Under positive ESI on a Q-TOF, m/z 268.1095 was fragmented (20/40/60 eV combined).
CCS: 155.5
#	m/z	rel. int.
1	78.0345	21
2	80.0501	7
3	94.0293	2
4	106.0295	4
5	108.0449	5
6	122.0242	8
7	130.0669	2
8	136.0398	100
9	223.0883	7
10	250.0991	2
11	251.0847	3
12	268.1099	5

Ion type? [M+H]+. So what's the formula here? C12H14FN3O3. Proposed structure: O(C)c1ncccc1C(=O)N1CC(F)CC1C(N)=O. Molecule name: (2S,4R)-4-fluoro-1-(2-methoxypyridine-3-carbonyl)pyrrolidine-2-carboxamide.
